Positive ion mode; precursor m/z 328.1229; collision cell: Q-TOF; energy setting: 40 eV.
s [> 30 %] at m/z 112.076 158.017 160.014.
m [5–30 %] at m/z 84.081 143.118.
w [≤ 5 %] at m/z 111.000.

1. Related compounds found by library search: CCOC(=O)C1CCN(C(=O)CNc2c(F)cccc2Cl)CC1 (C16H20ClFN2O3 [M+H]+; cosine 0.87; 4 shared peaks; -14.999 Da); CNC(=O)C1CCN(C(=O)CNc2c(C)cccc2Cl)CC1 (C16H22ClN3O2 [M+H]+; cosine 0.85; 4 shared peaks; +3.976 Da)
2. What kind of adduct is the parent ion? [M+H]+
3. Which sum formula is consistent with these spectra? C15H19ClFN3O2
4. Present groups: amide, aniline nitrogen, benzene ring, piperidine, aryl fluoride, aryl chloride
5. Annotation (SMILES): C1CN(C(=O)CNc2c(F)cccc2Cl)CCC1C(=O)NC
